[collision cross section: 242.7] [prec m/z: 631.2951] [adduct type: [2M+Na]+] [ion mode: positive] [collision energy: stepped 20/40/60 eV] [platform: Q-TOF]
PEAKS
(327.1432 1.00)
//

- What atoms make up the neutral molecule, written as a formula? C15H20N4O3
- What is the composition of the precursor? C30H40N8NaO6+
